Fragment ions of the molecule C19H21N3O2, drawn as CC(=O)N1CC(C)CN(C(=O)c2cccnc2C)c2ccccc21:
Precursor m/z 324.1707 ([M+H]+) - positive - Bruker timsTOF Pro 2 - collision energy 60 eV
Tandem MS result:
65.039(12)  92.050(100) [C6H6N+]  119.061(3) [C7H7N2+]  120.045(10) [C7H6NO+]
CCS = 173.7
